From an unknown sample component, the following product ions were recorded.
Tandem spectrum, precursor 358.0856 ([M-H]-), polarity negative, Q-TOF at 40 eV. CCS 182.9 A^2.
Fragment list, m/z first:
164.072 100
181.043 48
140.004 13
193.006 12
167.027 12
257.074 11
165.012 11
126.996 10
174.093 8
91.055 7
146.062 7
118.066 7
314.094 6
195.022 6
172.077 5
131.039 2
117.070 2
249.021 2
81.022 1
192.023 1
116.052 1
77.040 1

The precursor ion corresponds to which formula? C19H17ClNO4-
Q: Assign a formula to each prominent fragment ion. 193.006 C10H6ClO2-; 181.043 C10H10ClO-; 174.093 C11H12NO-; 167.027 C9H8ClO-; 165.012 C9H6ClO-; 164.072 C9H10NO2-; 140.004 C7H5ClO-; 126.996 C6H4ClO-
What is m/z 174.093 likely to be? C11H12NO-
State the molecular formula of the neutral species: C19H18ClNO4
RDB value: 11
Functional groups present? carboxylic acid; amide; benzene ring; aryl chloride
Assigned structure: O=C(O)CN(Cc1ccccc1)C(=O)C1COc2ccc(Cl)cc2C1
